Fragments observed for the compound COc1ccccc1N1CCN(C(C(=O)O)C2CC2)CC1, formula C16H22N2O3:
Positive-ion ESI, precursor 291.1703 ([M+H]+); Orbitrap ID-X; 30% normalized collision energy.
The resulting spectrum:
over 30%: 150.0914 [C9H12NO+], 245.1650 [C15H21N2O+], 192.1258 [C11H16N2O+], 291.1706 [C16H23N2O3+], 193.1337 [C11H17N2O+]. 5 to 30%: 190.1101 [C11H14N2O+]. up to 5%: 191.1180 [C11H15N2O+], 110.0965 [C7H12N+], 162.0916 [C10H12NO+], 137.0837 [C8H11NO+], 99.0441 [C5H7O2+].
